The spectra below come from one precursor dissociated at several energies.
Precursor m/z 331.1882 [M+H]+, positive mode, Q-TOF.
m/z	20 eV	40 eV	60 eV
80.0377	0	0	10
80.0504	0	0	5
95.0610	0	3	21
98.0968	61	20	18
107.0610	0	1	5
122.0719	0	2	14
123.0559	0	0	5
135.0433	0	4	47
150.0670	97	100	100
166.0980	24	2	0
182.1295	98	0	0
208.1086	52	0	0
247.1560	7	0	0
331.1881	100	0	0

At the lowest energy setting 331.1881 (C16H23N6O2+) is the base peak; at the highest, 150.0670 (C7H8N3O+) is.
Which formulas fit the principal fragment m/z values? 208.1086 C10H14N3O2+; 182.1295 C9H16N3O+; 166.0980 C8H12N3O+; 150.0670 C7H8N3O+; 122.0719 C6H8N3+; 98.0968 C6H12N+; 95.0610 C5H7N2+. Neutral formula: C16H22N6O2. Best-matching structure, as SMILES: CCc1ncc(NC(=O)N2CCCCCC2c2noc(C)n2)cn1. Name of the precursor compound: N-(2-ethylpyrimidin-5-yl)-2-(5-methyl-1,2,4-oxadiazol-3-yl)azepane-1-carboxamide.
